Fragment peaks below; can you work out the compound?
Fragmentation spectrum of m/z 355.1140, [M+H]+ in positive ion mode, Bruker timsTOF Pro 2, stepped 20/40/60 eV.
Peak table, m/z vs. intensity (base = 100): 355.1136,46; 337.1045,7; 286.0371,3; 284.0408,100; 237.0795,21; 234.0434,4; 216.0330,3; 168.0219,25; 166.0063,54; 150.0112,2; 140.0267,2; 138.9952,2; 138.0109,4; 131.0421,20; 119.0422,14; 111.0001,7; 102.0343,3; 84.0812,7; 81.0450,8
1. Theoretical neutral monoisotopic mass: 354.1059
2. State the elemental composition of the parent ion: C16H18ClF2N4O+
3. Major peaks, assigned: 284.0408 C12H9ClF2N3O+; 237.0795 C12H14ClN2O+; 168.0219 C8H7ClNO+; 166.0063 C8H5ClNO+; 131.0421 C5H5F2N2+
4. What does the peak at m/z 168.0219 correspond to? C8H7ClNO+
5. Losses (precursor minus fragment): C4H9N (pyrrolidine) to 284.0408
6. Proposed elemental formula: C16H17ClF2N4O
7. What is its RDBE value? 9
8. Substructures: amide, aniline nitrogen, benzene ring, pyrrolidine, imidazole, aryl chloride
9. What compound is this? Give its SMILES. C1CCCN1C(=O)c1cc(Cl)ccc1NCc1nccn1C(F)F
